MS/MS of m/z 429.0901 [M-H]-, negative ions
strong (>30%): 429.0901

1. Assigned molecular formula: C19H18F4N2O3S
2. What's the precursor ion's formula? C19H17F4N2O3S-
3. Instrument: Orbitrap ID-X
4. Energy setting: NCE 20
